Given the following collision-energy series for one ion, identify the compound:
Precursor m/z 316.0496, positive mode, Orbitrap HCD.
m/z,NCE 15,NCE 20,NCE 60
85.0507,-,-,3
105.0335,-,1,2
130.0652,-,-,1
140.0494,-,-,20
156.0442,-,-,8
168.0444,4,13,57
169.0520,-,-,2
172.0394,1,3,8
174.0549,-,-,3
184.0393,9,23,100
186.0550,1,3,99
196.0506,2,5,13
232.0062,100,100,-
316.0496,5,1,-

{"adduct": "[M+H]+", "fragments": "232.0062 C11H6NO3S+, 168.0444 C11H6NO+, 140.0494 C10H6N+", "formula": "C13H9N5O3S", "smiles": "O=S(=O)(Nc1ncn[nH]1)c1ccc2c3c(cccc13)C(=O)N2"}
